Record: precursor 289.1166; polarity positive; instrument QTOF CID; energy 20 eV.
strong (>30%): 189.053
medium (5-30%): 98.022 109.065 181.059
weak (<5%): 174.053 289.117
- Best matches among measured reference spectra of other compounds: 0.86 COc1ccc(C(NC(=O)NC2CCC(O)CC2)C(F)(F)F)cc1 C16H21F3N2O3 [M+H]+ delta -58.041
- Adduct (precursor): [M+H]+
- Formulas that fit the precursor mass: C13H15F3N2O2 (+2.6 ppm), C11H12N8O2 (+3.5 ppm), C11H20N4OS2 (+5.1 ppm), C9H22FN2O3PS (+7.1 ppm), C15H22ClFS (-7.5 ppm); 34 CHNOPSFCl formulas within 10 ppm
- Best-fit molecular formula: C13H15F3N2O2
- Rings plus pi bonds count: 6
- What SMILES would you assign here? C=CCNC(=O)NC(c1ccc(OC)cc1)C(F)(F)F
- Proposed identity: 3-(prop-2-en-1-yl)-1-[2,2,2-trifluoro-1-(4-methoxyphenyl)ethyl]urea
